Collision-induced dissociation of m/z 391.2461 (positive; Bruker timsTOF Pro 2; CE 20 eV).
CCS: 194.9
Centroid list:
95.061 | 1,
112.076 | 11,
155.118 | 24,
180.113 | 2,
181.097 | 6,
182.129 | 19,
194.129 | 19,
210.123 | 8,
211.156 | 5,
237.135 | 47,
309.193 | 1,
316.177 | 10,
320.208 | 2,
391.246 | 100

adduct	[M+H]+
neutral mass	390.2379
candidate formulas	C19H30N6O3 (+2.3 ppm), C18H34N2O7 (+5.7 ppm), C18H35ClF4N2 (-9.4 ppm); 44 CHNOPSFCl formulas within 10 ppm
formula	C19H30N6O3
smiles	n1cc(C2C(CNC(=O)NC3CC4CCCCN4C3=O)OCCN2C)cn1C
